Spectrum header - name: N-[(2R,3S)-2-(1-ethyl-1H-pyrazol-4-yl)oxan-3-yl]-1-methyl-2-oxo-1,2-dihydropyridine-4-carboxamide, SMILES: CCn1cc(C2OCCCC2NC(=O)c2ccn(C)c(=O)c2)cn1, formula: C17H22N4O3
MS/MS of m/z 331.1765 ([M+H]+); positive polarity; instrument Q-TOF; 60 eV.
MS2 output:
153.067 / 0.11 = C7H9N2O2+ | 151.087 / 0.24 = C8H11N2O+ | 136.040 / 0.08 = C7H6NO2+ | 123.092 / 0.33 = C7H11N2+ | 123.056 / 0.07 = C6H7N2O+ | 109.077 / 1.00 = C6H9N2+ | 108.045 / 0.18 = C6H6NO+ | 96.081 / 0.08 | 95.061 / 0.13 = C5H7N2+ | 81.046 / 0.63 = C4H5N2+ | 80.050 / 0.58 = C5H6N+ | 78.034 / 0.13 = C5H4N+
CCS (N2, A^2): 177.8
